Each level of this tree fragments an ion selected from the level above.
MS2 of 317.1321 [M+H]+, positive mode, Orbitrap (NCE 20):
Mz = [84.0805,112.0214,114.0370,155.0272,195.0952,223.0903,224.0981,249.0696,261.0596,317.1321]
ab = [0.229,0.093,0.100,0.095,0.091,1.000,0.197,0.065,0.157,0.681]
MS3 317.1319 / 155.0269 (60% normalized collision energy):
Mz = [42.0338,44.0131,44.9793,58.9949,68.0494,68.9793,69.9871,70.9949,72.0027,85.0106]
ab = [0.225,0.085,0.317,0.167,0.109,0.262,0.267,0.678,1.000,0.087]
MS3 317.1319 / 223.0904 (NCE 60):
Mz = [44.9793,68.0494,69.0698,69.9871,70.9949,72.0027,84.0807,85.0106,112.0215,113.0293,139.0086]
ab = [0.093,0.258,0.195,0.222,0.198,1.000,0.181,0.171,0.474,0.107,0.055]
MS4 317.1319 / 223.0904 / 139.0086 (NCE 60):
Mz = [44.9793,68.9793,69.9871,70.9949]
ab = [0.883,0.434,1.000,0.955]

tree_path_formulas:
C17H21N2O2S+, minus C11H14O gives C6H7N2OS+
C17H21N2O2S+, minus C6H6O gives C11H15N2OS+, minus C5H10N gives C6H5NOS+
What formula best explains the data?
C17H20N2O2S
Give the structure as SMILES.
C1(NC(=O)c2sc(COc3ccccc3)nc2C)CCCC1
